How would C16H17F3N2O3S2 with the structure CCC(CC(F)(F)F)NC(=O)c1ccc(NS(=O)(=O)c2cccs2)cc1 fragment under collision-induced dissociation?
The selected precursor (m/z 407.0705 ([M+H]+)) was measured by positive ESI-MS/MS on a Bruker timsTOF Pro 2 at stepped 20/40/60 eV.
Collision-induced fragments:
Peak m/z,relative abundance,Ion
77.020,2,C3H3F2+
85.045,5,C5H6F+
90.035,2,
91.042,6,C6H5N+
92.050,7,C6H6N+
93.058,19,C6H7N+
98.990,2,
107.061,6,
118.029,2,C7H4NO+
119.037,27,
135.056,3,
136.064,17,
146.958,8,
181.991,9,
260.113,11,
265.994,38,C11H8NO3S2+
267.991,5,
283.021,7,C11H11N2O3S2+
336.070,2,
407.071,100,C16H18F3N2O3S2+
CCS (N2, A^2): 194.4
